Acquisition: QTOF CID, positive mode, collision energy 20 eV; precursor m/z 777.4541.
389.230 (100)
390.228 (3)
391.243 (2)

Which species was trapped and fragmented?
[2M+H]+
From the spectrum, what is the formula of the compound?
C19H28N6O3
Composition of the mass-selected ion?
C38H57N12O6+
Give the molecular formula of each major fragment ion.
389.230 C19H29N6O3+
